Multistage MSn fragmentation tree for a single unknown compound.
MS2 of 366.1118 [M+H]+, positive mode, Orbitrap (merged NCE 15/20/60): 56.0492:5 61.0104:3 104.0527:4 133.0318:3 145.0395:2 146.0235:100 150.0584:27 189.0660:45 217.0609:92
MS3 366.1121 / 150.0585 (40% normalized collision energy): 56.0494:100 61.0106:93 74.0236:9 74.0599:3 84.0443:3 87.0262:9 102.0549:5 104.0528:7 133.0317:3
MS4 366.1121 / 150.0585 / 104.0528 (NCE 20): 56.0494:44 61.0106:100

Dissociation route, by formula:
C16H20N3O5S+, minus C11H8N2O3 gives C5H12NO2S+, minus CH2O2 gives C4H10NS+
Formula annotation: C16H19N3O5S. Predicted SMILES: C(CCSC)(NC(=O)C(C)n1c(=O)[nH]c2ccccc2c1=O)C(=O)O. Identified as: EiM07-17664.
